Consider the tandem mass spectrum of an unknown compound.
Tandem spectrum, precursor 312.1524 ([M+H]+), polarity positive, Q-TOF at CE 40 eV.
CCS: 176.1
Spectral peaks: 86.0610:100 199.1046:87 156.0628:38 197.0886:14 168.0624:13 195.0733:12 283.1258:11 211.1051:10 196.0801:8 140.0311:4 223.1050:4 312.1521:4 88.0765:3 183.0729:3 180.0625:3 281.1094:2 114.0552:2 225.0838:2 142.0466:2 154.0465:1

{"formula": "C15H19F2N3O2", "smiles": "O=C(C1CNCCO1)N1CCN(c2cc(F)ccc2F)CC1"}
